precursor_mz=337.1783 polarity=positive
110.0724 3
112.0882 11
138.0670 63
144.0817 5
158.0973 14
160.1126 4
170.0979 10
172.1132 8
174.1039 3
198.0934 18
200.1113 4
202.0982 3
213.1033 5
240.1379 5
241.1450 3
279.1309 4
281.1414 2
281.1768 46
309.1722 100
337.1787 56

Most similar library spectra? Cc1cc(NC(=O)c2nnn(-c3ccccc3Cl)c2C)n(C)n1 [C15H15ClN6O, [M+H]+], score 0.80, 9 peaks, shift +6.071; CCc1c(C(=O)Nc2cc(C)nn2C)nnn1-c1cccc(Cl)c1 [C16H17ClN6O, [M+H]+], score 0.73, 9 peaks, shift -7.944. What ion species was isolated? [M+H]+. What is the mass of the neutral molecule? 336.1699. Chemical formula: C18H20N6O. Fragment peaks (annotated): 138.0670 C6H8N3O+, 112.0882 C5H10N3+, 110.0724 C5H8N3+. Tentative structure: Cc1ccc(-n2nnc(C(=O)Nc3cc(C)nn3C)c2C2CC2)cc1. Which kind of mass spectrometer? Bruker timsTOF Pro 2. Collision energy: 20 eV. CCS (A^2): 190.1.
